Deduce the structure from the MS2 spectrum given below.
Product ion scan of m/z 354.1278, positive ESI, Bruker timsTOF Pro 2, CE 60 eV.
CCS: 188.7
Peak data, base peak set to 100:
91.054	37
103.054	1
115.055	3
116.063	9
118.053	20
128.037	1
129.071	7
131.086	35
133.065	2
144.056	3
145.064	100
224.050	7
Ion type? [M+H]+. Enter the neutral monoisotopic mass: 353.1198. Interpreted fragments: 144.056 C8H6N3+, 131.086 C10H11+, 129.071 C10H9+, 116.063 C9H8+, 91.054 C7H7+. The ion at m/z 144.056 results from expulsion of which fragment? C11H14O2S. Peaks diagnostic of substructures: 91.054 = benzyl/tropylium. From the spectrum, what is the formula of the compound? C19H19N3O2S. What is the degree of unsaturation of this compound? 12. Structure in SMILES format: CS(=O)(=O)c1ccc2ncnc(NC3CCCc4ccccc43)c2c1.
